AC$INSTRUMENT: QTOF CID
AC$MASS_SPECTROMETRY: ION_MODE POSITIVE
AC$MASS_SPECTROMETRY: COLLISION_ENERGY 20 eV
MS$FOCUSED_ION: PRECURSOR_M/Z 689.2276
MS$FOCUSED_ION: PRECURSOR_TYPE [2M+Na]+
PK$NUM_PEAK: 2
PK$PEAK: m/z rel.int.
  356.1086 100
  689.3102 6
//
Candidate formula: C15H18F3NO4
